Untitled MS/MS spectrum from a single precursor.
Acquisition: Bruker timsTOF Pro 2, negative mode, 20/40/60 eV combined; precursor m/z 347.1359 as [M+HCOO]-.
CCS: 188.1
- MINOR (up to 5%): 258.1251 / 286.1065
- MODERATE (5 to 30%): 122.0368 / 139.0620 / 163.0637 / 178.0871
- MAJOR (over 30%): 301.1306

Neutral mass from [M+HCOO]-: 347.1359 - 44.9982 = 302.1377 Da.
Accurate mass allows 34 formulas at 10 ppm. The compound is C15H18N4O3 (-0.6 ppm, 9 rings plus double bonds).
Explaining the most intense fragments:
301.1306 C15H17N4O3-, loss of formic acid from the adduct (CH2O2)
178.0871 C10H12NO2-, loss of C6H7N3O3
163.0637 C7H7N4O-, loss of C9H12O4
139.0620 C5H7N4O-, loss of C11H12O4
122.0368 C5H4N3O-, loss of C11H15NO4
Result: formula C15H18N4O3, SMILES COc1cccc2c1OCC(NC(=O)Nc1cnn(C)c1)C2
